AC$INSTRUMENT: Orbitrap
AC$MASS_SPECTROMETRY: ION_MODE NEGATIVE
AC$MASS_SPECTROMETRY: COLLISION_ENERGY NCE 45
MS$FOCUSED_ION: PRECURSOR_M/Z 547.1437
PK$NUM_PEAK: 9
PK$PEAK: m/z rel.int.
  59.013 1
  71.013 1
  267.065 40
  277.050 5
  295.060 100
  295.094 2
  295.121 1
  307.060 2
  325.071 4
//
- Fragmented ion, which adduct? [M-H]-
- What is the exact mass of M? 548.1530
- Predicted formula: C26H28O13
- Which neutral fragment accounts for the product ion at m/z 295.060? C9H16O8
- Anyone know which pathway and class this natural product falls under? Shikimates and Phenylpropanoids > Isoflavonoids > Isoflavones
- What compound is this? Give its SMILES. O=c1c(-c2ccc(O)cc2)coc2c(C3OC(COC4OCC(O)C(O)C4O)C(O)C(O)C3O)c(O)ccc12
- Known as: Puerarin 6''-O-xyloside
- Producer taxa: Pueraria montana
